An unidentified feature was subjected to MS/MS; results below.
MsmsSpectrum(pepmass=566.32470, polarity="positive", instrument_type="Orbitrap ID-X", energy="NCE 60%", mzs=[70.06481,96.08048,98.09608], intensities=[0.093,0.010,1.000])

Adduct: [M+H]+
Formula: C33H39N7O2
Smiles: C=CC(=O)N1CCN(c2nc(OCC3CCCN3C)nc3c2CCN(c2cccc4cccc(C)c24)C3)CC1CC#N
